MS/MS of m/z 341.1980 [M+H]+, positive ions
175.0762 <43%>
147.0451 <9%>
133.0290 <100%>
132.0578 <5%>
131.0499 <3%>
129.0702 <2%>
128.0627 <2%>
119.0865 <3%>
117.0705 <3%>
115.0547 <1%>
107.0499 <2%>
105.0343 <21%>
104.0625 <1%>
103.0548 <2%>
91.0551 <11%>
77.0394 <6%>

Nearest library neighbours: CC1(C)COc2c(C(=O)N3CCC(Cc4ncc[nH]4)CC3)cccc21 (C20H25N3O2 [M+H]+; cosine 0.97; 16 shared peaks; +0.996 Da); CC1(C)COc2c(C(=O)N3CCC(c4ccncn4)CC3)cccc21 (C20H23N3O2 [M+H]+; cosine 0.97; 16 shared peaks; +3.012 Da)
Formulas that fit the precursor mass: C19H24N4O2 (+2.3 ppm), C16H28N4O2S (-7.6 ppm), C12H29FN6S2 (+8.3 ppm), C17H23F3N4 (+9.5 ppm); 37 CHNOPSFCl formulas within 10 ppm
Give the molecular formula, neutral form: C19H24N4O2
Major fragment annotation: 175.0762 C11H11O2+; 147.0451 C9H7O2+; 133.0290 C8H5O2+; 132.0578 C7H6N3+; 119.0865 C9H11+; 105.0343 C7H5O+; 91.0551 C7H7+; 77.0394 C6H5+
Telltale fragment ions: 105.0343 = benzoyl; 77.0394 = phenyl
Molecular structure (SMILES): CC1(C)COc2c(C(=O)N3CCCC(Cn4cncn4)C3)cccc21
Instrument: Bruker timsTOF Pro 2
Collision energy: 60 eV
CCS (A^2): 183.1
